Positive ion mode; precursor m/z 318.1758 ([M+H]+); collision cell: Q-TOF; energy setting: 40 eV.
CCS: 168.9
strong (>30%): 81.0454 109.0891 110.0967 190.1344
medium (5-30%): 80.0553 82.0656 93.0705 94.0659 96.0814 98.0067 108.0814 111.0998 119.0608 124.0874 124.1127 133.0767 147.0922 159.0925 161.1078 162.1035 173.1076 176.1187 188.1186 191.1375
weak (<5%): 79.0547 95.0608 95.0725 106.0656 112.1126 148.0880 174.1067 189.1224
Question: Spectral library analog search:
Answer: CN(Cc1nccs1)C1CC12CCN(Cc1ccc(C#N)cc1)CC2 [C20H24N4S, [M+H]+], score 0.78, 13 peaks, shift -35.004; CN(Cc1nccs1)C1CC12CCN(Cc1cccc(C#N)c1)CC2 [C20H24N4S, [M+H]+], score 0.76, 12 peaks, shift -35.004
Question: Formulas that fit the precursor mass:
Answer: C16H23N5S (+3.5 ppm), C14H25FN3O2P (+5.3 ppm), C13H21F2N5O2 (+6.9 ppm), C13H27N5S2 (-7.1 ppm); 21 CHNOPSFCl formulas within 10 ppm
Question: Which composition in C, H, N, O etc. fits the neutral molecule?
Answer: C16H23N5S
Question: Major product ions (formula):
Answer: 190.1344 C11H16N3+, 110.0967 C7H12N+, 109.0891 C7H11N+, 108.0814 C7H10N+, 81.0454 C4H5N2+
Question: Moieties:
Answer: tertiary amine; piperidine; pyrazole; thiazole
Question: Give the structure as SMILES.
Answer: C1CN(Cc2cc[nH]n2)CCC12CC2N(C)Cc1nccs1
Question: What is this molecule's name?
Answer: N-methyl-6-[(1H-pyrazol-3-yl)methyl]-N-[(1,3-thiazol-2-yl)methyl]-6-azaspiro[2.5]octan-1-amine
